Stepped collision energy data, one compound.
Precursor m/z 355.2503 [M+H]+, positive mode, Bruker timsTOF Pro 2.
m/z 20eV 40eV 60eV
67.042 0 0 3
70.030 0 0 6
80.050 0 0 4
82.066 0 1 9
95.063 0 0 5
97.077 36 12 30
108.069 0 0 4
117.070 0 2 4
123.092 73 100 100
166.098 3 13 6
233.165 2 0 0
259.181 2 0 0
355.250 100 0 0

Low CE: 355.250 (C21H31N4O+) most intense. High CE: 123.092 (C7H11N2+) most intense.
Major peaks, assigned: 166.098 C8H12N3O+; 123.092 C7H11N2+; 97.077 C5H9N2+
Molecular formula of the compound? C21H30N4O
Candidate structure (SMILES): Cc1nn(C)cc1C(C)NC(=O)NCC1CC(C(C)C)c2ccccc21
